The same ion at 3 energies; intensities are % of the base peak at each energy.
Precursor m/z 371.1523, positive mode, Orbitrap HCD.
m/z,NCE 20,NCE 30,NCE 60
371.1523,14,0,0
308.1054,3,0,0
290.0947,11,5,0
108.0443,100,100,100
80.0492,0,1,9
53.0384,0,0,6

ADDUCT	[M+H]+
FORMULA	C19H19FN4O3
SMILES	Cn1cccc1C(=O)N1CCC(n2c(=O)[nH]c3ccc(F)cc3c2=O)CC1
